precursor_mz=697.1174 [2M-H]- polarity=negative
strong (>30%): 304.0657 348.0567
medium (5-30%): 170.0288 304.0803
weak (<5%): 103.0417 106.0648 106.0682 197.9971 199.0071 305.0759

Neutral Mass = 349.0620
Formula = C16H15NO6S
Fragments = 304.0657 C15H14NO4S-; 170.0288 C7H8NO2S-; 106.0648 C7H8N-
Groups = carboxylic acid; aniline nitrogen; sulfonamide; benzene ring
Smiles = Cc1ccc(NS(=O)(=O)c2cc3c(c(C(=O)O)c2)OCCO3)cc1
Name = 7-[(4-methylphenyl)sulfamoyl]-2,3-dihydro-1,4-benzodioxine-5-carboxylic acid
Instrument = Bruker timsTOF Pro 2
Collision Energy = 40 eV
Ccs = 241.3
